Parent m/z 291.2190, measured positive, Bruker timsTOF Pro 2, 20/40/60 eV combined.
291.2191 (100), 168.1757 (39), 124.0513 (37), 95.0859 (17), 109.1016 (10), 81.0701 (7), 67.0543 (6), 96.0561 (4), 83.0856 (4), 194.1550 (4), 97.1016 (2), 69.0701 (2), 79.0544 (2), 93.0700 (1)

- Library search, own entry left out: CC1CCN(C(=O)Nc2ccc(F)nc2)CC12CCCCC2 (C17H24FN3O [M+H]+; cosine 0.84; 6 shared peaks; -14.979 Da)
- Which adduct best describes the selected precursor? [M+H]+
- Which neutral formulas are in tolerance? C13H27FN4O2 (-0.3 ppm), C14H31N2O2P (-2.0 ppm), C15H31ClN2O (-2.6 ppm), C16H26N4O (+3.7 ppm); 8 CHNOPSFCl formulas within 10 ppm
- Which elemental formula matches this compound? C16H26N4O
- Interpreted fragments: 168.1757 C11H22N+; 124.0513 C5H6N3O+; 109.1016 C8H13+; 96.0561 C4H6N3+; 95.0859 C7H11+; 83.0856 C6H11+; 81.0701 C6H9+; 67.0543 C5H7+
- m/z 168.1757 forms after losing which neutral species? C5H5N3O
- Give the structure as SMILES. Cn1ccc(NC(=O)N2CCCC3(CCCCCC3)C2)n1
- Name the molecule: N-(1-methyl-1H-pyrazol-3-yl)-2-azaspiro[5.6]dodecane-2-carboxamide
